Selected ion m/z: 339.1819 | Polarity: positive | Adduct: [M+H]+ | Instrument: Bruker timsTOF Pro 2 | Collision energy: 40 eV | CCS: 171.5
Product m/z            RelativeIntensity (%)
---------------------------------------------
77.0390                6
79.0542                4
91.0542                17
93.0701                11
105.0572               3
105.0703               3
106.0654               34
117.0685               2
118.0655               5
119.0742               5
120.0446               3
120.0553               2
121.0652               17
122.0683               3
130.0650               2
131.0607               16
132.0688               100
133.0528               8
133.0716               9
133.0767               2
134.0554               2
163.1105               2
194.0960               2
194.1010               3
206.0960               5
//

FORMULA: C19H22N4O2
GROUPS: amide, benzene ring
SMILES: O(Cc1ccc(CNC(=O)Cn2nnc3ccccc32)cc1)C(C)C
